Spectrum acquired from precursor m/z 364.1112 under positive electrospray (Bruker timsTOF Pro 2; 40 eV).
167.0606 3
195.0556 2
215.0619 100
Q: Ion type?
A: [M+H]+
Q: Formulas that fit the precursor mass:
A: C16H20ClF2NO4 (-2.7 ppm), C17H18FN3O3S (-3.8 ppm), C9H20ClF2N7O2S (-4.6 ppm), C8H14F5N9S (+7.2 ppm); 106 CHNOPSFCl formulas within 10 ppm
Q: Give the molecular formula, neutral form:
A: C17H18FN3O3S
Q: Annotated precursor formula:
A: C17H19FN3O3S+
Q: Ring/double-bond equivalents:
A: 10
Q: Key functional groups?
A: amide; sulfone; aniline nitrogen; benzene ring; pyridine; aryl fluoride
Q: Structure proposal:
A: CC1CN(C(=O)c2cccnc2Nc2ccccc2F)CCS1(=O)=O
